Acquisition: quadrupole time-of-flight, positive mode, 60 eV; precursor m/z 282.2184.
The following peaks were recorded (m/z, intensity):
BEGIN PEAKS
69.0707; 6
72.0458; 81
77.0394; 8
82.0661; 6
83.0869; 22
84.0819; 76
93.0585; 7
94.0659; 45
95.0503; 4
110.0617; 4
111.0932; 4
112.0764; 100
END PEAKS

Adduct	[M+H]+
Formula	C15H27N3O2
Smiles	C1CN(C(=O)N(C)C)CCC1C(=O)NC1CCCCC1
